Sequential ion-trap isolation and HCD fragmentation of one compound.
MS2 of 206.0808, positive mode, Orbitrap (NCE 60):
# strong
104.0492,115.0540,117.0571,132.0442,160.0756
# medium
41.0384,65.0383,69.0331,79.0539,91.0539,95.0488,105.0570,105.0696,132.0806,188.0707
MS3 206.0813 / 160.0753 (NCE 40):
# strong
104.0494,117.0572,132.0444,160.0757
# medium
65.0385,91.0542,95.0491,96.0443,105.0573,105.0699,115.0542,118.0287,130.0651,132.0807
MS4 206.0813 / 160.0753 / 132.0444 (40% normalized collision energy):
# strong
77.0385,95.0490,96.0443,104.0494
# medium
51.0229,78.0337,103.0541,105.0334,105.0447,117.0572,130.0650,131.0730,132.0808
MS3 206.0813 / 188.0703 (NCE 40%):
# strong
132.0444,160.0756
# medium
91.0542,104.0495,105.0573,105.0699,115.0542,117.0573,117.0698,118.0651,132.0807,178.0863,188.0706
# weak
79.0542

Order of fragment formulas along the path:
C11H12NO3+, minus CH2O2 gives C10H10NO+, minus C2H4 gives C8H6NO+
C11H12NO3+, minus H2O gives C11H10NO2+
{"adduct": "[M+H]+", "formula": "C11H11NO3", "smiles": "O=C(O)c1cccc(N2CCCC2=O)c1", "name": "3-(2-oxopyrrolidin-1-yl)benzoic acid"}
